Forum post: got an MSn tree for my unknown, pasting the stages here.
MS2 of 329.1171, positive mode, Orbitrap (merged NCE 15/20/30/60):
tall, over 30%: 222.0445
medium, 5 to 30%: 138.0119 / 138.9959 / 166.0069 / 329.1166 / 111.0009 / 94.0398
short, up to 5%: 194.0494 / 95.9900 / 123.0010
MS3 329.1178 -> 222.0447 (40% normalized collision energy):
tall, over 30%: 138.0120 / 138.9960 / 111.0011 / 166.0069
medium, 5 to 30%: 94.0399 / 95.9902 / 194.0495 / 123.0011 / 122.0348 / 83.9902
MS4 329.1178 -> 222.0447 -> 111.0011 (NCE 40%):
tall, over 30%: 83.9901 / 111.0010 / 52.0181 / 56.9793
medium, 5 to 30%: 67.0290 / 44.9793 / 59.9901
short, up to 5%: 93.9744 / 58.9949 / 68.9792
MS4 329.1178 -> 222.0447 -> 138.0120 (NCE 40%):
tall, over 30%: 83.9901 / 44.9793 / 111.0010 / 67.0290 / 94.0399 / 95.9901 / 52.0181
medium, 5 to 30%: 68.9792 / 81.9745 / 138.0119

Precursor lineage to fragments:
C15H17N6OS+ -(C7H9N)-> C8H8N5OS+
{"adduct": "[M+H]+", "formula": "C15H16N6OS", "smiles": "CCn1nnc2c(SCC(=O)N(C)c3ccccc3)ncnc21"}
